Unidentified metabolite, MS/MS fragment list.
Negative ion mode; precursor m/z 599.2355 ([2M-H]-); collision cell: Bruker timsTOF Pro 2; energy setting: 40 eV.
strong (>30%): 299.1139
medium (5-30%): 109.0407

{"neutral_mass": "300.1222", "formula": "C15H16N4O3", "rdbe": "10", "groups": "amide; pyridine; pyrimidine", "smiles": "Cc1cc(C(=O)NC2CCOC2c2cccnc2)nc(O)n1"}
